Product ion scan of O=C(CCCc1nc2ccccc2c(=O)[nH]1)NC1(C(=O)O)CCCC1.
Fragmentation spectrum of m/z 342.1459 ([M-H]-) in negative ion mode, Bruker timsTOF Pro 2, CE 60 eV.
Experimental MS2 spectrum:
# HIGH [30-100%]
128.072 [C6H10NO2-],159.057 [C9H7N2O-]
# MID [5-30%]
171.056 [C10H7N2O-]
# LOW [0-5%]
117.046 [C7H5N2-],141.047 [C9H5N2-],185.072 [C11H9N2O-]
Collision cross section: 180.5
